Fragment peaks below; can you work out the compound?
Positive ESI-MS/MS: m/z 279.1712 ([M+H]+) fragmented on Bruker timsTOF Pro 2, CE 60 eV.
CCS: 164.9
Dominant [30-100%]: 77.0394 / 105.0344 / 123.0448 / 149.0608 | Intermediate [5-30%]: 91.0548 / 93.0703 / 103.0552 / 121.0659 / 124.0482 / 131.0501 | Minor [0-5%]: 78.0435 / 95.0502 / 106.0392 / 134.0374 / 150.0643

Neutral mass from [M+H]+: 279.1712 - 1.0073 = 278.1639 Da.
10 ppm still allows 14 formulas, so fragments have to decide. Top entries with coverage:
C15H22N2O3 +3.2 ppm, 97%
C13H19FN6 -5.7 ppm, 27%
C10H23ClN6O +6.2 ppm, 49%
C8H19FN8O2 +8.7 ppm, 27%
Best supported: C15H22N2O3, mass error +3.2 ppm, RDBE 6.
What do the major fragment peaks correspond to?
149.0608 C9H9O2+, loss of C6H14N2O
131.0501 C9H7O+, loss of C6H16N2O2
123.0448 C7H7O2+, loss of C8H16N2O
121.0659 C8H9O+, loss of C7H14N2O2
105.0344 C7H5O+, loss of C8H18N2O2
103.0552 C8H7+, loss of C7H16N2O3
93.0703 C7H9+, loss of C8H14N2O3
91.0548 C7H7+, loss of C8H16N2O3; benzyl/tropylium
77.0394 C6H5+, loss of C9H18N2O3; phenyl
Answer: [(2,3-dihydro-1,4-benzodioxin-6-yl)methyl][(4-methylmorpholin-2-yl)methyl]amine; C15H22N2O3; CN1CCOC(CNCc2ccc3c(c2)OCCO3)C1
